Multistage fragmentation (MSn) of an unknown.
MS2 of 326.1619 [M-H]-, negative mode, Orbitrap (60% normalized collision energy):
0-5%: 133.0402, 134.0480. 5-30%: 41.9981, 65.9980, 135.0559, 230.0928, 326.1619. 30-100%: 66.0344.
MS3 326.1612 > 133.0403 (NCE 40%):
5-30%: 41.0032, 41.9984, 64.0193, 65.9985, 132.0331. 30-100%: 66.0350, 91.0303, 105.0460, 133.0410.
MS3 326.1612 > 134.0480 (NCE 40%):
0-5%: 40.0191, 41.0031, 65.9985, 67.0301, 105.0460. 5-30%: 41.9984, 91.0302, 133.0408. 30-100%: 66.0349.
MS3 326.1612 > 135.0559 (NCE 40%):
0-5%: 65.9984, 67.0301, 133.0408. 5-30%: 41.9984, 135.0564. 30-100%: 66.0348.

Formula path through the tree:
C17H20N5O2- -(C10H15N3O)-> C7H5N2O-
C17H20N5O2- -(C10H13N3O)-> C7H7N2O-
Molecular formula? C17H21N5O2. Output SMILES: Cn1cc(CC2CCN(C(=O)c3cc(=O)[nH]c(C4CC4)n3)C2)cn1. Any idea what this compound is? 2-cyclopropyl-6-{3-[(1-methyl-1H-pyrazol-4-yl)methyl]pyrrolidine-1-carbonyl}-3,4-dihydropyrimidin-4-one.
